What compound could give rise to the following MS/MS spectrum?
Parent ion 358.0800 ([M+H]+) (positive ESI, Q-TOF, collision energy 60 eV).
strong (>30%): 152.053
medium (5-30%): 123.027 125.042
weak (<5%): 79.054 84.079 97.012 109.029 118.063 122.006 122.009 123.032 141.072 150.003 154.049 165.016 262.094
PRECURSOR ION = C16H16N5OS2+
FRAGMENTS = 152.053 C8H10NS+; 125.042 C7H9S+; 123.027 C7H7S+
FORMULA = C16H15N5OS2
GROUPS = tertiary amine; thiophene; pyrimidine
SMILES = Cn1c(=O)c2sccc2n2c(CN3CCc4sccc4C3)nnc12
